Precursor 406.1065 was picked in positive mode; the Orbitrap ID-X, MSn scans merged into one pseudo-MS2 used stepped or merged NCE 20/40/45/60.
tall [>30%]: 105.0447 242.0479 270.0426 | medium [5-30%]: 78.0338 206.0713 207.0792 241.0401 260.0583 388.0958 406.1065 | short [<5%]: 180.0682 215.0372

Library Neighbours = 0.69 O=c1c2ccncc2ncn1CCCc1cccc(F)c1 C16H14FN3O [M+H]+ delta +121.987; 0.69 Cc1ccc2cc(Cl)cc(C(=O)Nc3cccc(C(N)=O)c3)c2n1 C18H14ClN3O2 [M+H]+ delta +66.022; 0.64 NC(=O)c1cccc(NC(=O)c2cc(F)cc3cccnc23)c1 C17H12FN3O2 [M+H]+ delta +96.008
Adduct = [M+H]+
Neutral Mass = 405.0993
Candidate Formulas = C21H16ClN5O2 (-0.1 ppm), C17H14F3N7S (+2.2 ppm), C11H16F5N7O2S (-3.5 ppm); 91 CHNOPSFCl formulas within 5 ppm
Formula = C21H16ClN5O2
Precursor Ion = C21H17ClN5O2+
Fragments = 270.0426 C14H9ClN3O+; 242.0479 C13H9ClN3+; 105.0447 C6H5N2+
Rdbe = 16
Name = 4-{2-[(4-CHLOROPHENYL)AMINO]-1H-1,3-BENZODIAZOLE-5-CARBONYL}-N-METHYLPYRIDINE-2-CARBOXAMIDE
Smiles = CNC(=O)c1cc(C(=O)c2ccc3nc(Nc4ccc(Cl)cc4)[nH]c3c2)ccn1
